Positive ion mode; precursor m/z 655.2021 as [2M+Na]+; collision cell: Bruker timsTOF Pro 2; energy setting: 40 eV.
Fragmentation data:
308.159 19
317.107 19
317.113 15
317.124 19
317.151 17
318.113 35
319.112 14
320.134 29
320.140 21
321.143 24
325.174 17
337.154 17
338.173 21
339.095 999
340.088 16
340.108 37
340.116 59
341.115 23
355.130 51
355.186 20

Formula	C16H16N2O5
Fragments	339.095 C16H16N2NaO5+
